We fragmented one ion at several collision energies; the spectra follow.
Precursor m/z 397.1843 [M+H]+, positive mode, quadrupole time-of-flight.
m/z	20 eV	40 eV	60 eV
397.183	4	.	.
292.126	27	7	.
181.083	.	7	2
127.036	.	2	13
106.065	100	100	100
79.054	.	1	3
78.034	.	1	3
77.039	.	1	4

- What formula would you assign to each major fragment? 292.126 C15H16F2N3O+, 127.036 C7H5F2+, 106.065 C7H8N+
- Which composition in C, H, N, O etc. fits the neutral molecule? C22H22F2N4O
- Annotated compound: 1-(2,4-difluorophenyl)-N-{1-[2-(pyridin-4-yl)ethyl]-1H-pyrazol-3-yl}cyclopentane-1-carboxamide
- Resolved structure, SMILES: O=C(Nc1ccn(CCc2ccncc2)n1)C1(c2ccc(F)cc2F)CCCC1
